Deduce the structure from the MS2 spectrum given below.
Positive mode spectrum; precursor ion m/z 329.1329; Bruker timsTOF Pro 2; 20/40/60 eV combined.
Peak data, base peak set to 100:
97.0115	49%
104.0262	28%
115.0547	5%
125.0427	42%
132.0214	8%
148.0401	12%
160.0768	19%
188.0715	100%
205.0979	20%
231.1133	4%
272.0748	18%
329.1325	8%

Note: [M+H]+ assumed; M = 329.1329 - 1.0073 = 328.1256 Da.
Taking C18H20N2O2S from the 59 candidates at 10 ppm (+3.3 ppm error, RDBE 10).
Can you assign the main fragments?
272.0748 C15H14NO2S+, loss of C3H7N
205.0979 C11H13N2O2+, loss of C7H8S
188.0715 C11H10NO2+, loss of C7H11NS
160.0768 C10H10NO+, loss of C8H11NOS
148.0401 C8H6NO2+, loss of C10H15NS
132.0214 C8H4O2+, loss of C10H17N2S
125.0427 C7H9S+, loss of C11H12N2O2
104.0262 C7H4O+, loss of C11H17N2OS
97.0115 C5H5S+, loss of C13H16N2O2
Bond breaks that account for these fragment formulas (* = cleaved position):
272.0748 *C(=O)c1ccc(C(=O)NC(C)Cc2ccsc2)cc1
205.0979 *NC(=O)c1ccc(C(=O)NC2CC2)cc1
188.0715 *C(=O)c1ccc(C(=O)NC2CC2)cc1
160.0768 *c1ccc(C(=O)NC2CC2)cc1
Final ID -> CC(Cc1ccsc1)NC(=O)c1ccc(C(=O)NC2CC2)cc1 | C18H20N2O2S
